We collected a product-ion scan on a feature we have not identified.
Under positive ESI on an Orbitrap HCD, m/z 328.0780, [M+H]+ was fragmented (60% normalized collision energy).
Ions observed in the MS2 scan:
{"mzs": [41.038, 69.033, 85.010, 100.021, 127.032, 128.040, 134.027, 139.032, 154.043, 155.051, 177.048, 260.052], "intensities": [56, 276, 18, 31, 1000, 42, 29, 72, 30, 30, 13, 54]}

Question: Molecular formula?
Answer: C13H17N3O3S2
Question: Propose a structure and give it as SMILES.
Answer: O=C(Nc1nc2c(s1)CN(S(=O)(=O)C1CC1)CC2)C1CC1
